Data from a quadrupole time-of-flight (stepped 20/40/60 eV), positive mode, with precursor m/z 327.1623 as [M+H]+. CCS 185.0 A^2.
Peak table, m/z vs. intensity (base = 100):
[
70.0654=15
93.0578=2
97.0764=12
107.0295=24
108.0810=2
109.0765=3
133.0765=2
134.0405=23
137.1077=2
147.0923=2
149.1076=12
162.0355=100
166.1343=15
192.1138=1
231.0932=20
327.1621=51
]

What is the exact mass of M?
326.1543
Parent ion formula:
C18H20FN4O+
Key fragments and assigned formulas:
231.0932 C13H12FN2O+; 162.0355 C9H5FNO+; 134.0405 C8H5FN+
How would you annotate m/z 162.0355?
C9H5FNO+
Q: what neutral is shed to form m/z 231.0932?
C5H8N2
Any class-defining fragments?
70.0654 = pyrrolinium (proline/pyrrolidine immonium)
Formula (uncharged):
C18H19FN4O
Degrees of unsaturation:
11
Which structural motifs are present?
amide, benzene ring, indole, pyrrolidine, pyrazole, aryl fluoride
SMILES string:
Cc1nn(C)cc1C1CCCN1C(=O)c1cc2cc(F)ccc2[nH]1
